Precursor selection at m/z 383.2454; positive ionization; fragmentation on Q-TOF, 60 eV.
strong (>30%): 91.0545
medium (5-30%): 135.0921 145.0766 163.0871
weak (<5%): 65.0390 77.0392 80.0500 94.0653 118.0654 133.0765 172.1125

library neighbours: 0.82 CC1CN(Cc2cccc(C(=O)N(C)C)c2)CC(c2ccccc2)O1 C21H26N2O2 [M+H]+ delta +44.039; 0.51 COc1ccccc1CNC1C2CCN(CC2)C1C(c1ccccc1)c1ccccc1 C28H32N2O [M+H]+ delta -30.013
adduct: [M+H]+
formula: C22H30N4O2
precursor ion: C22H31N4O2+
fragments: 163.0871 C9H11N2O+, 145.0766 C9H9N2+, 135.0921 C8H11N2+, 91.0545 C7H7+
diagnostic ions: 91.0545 = benzyl/tropylium
groups: amide; alcohol; tertiary amine; benzene ring; pyrrolidine; pyrimidine
smiles: Cc1ncc(C(=O)N(C)CC2(O)CCN(Cc3ccccc3)C2)c(C(C)C)n1
